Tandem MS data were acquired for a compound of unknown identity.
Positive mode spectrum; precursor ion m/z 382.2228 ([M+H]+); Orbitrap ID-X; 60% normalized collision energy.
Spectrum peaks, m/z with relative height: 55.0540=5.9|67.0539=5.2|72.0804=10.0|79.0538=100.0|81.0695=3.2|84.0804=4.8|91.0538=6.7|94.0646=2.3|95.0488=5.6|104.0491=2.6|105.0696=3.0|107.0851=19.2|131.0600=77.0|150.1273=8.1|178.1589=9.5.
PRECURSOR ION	C21H28N5O2+
FRAGMENTS	178.1589 C12H20N+; 150.1273 C10H16N+; 107.0851 C8H11+; 79.0538 C6H7+; 72.0804 C4H10N+
FORMULA	C21H27N5O2
RDBE	11
SMILES	CC1(C)CN(C(=O)Cc2ccc(-n3cnnn3)cc2)CC2(CC3CCC2C3)O1
